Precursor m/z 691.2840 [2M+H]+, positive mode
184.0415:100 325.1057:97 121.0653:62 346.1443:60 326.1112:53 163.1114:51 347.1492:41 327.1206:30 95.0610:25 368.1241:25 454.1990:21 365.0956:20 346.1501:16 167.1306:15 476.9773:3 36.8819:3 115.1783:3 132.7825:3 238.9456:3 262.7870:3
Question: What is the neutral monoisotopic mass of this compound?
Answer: 345.1376
Question: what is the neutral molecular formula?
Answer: C19H20FNO4
Question: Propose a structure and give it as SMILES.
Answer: COc1ccccc1CC(C)(C)NC(=O)c1ccc(C(=O)O)cc1F
Question: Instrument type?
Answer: Bruker timsTOF Pro 2
Question: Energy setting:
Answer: 20/40/60 eV combined
Question: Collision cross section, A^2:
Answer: 250.8
